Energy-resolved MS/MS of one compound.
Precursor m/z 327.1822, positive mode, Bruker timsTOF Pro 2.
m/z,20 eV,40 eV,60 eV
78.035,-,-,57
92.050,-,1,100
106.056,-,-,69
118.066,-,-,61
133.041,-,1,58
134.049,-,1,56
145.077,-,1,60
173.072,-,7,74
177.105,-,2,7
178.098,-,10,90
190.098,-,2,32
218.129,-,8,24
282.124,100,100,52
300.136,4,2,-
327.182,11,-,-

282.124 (C16H16N3O2+) rules the low-energy spectrum, and 92.050 (C6H6N+) rules the high-energy one.
adduct: [M+H]+
formula: C18H22N4O2
smiles: c1cnccc1COC1CCN(c2ccc(C(=O)NCC)cn2)C1
name: N-ethyl-6-{3-[(pyridin-4-yl)methoxy]pyrrolidin-1-yl}pyridine-3-carboxamide
